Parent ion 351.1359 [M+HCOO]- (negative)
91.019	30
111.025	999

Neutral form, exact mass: 306.1380
Which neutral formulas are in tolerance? C16H19FN2O3 (-0.9 ppm), C14H24FO4P (-6.3 ppm), C12H15FN8O (+7.9 ppm), C16H22N2O2S (-8.2 ppm), C12H23FN4S2 (+9.4 ppm); 32 CHNOPSFCl formulas within 10 ppm
Composition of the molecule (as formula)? C16H19FN2O3
Formula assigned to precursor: C17H20FN2O5-
Substructures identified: amide, benzene ring, aryl fluoride
Inferred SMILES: CCC(CNC(=O)Cc1cc(C)on1)Oc1cccc(F)c1
Instrument: Bruker timsTOF Pro 2
Energy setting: 60 eV
Collision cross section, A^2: 183.2
